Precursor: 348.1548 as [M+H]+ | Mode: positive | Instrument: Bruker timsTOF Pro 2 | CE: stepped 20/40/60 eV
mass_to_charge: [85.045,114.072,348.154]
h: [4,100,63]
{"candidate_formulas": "C18H22FN3OS (+2.2 ppm), C12H24F3N3O3S (-4.4 ppm), C21H21N3S (+5.5 ppm); 62 CHNOPSFCl formulas within 10 ppm", "formula": "C18H22FN3OS", "fragments": "114.072 C6H9FN+, 85.045 C5H6F+", "smiles": "N#Cc1c(NC(=O)CCN2CCC=C(F)C2)sc2c1CCCCC2"}
